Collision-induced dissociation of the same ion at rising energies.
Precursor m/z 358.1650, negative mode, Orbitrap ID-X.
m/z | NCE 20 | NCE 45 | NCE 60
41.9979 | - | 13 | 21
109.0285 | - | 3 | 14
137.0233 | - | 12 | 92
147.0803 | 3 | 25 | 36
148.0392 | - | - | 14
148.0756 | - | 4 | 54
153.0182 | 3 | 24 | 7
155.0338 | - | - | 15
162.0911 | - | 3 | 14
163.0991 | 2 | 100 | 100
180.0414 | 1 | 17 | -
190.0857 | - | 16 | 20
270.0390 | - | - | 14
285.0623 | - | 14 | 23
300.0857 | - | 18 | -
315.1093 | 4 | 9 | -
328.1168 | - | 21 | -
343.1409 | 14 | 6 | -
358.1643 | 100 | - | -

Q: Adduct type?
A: [M-H]-
Q: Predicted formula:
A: C20H25NO5
Q: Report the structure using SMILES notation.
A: Cc1cc(NC(=O)c2cc(OC)c(OC)c(OC)c2)c(C(C)C)cc1O
